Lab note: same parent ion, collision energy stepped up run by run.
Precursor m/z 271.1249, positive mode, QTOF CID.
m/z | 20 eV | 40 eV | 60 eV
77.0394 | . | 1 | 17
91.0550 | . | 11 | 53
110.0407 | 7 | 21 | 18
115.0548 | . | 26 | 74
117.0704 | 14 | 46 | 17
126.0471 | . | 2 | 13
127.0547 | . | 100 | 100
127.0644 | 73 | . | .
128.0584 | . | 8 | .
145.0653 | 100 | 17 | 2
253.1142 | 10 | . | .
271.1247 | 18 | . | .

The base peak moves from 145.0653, C10H9O+, at the lowest energy to 127.0547, C10H7+, at the highest.
Which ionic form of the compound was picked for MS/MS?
[M+H]+
What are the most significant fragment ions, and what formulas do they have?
145.0653 C10H9O+; 127.0547 C10H7+; 117.0704 C9H9+; 115.0548 C9H7+; 110.0407 C6H5FN+
Formula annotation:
C16H15FN2O
Proposed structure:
O=C(NCc1ncccc1F)C1CC1c1ccccc1
